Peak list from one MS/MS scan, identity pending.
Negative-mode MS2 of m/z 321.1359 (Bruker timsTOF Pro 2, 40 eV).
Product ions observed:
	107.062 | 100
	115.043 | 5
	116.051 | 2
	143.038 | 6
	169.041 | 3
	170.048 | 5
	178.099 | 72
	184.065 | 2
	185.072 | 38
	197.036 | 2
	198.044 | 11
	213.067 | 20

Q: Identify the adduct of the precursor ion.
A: [M-H]-
Q: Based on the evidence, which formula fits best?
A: C18H18N4O2
Q: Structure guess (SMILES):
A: Cc1cccc(NC(=O)CN(C)C(=O)c2ccc3cc[nH]c3c2)n1
